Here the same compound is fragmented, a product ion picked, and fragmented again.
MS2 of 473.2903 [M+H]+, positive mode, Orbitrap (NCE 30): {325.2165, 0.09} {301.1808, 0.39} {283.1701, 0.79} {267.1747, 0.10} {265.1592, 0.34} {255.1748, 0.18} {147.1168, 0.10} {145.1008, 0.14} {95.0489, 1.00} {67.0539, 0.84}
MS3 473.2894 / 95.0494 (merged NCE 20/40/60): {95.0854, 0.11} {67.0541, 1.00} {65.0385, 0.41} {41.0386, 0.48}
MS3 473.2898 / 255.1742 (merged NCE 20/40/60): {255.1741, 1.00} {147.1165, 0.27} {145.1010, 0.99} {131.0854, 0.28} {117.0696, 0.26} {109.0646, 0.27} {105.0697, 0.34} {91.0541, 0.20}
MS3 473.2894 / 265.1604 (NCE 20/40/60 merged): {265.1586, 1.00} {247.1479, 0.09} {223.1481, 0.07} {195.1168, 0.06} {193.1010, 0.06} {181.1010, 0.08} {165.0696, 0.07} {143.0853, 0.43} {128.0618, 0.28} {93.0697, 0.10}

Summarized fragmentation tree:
C28H41O6+, minus C22H34O5 gives C6H7O+
C28H41O6+, minus C10H18O5 gives C18H23O+
C28H41O6+, minus C9H20O5 gives C19H21O+
formula	C28H40O6
class	Steroids and steroid derivatives
smiles	CC1=C(CO)C(=O)OC(C(C)C2CCC3C4CC5OC56C(O)CCC(=O)C6(C)C4CCC23C)C1
name	Dihydrowithaferin A
main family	Solanaceae
